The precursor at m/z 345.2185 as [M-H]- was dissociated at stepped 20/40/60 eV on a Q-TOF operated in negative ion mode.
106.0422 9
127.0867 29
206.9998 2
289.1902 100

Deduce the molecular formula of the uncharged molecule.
C20H30N2O3
Determine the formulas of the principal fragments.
289.1902 C17H25N2O2-, 127.0867 C6H11N2O-, 106.0422 C7H6O-
Resolved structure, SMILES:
CCCOc1ccc(CNC(=O)C2CCCCN2C(=O)CC)c(C)c1
